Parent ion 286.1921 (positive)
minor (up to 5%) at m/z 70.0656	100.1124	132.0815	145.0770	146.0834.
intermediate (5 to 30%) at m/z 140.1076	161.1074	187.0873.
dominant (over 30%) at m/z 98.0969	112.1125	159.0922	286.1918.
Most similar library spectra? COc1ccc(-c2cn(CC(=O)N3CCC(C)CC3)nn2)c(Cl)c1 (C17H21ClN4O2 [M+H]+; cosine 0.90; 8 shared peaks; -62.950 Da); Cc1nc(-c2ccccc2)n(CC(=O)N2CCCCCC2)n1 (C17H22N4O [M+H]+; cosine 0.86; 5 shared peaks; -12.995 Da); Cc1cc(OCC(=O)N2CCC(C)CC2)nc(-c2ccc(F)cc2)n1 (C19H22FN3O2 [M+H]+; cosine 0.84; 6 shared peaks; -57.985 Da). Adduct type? [M+H]+. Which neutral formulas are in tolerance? C14H24FN3O2 (-1.5 ppm), C17H23N3O (+2.5 ppm), C7H24FN9S (-3.9 ppm); 11 CHNOPSFCl formulas within 10 ppm. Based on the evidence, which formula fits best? C17H23N3O. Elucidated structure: Cc1cc2ncn(CC(=O)N3CCC(C)CC3)c2cc1C. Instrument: Bruker timsTOF Pro 2. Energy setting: 40 eV. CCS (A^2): 173.7.
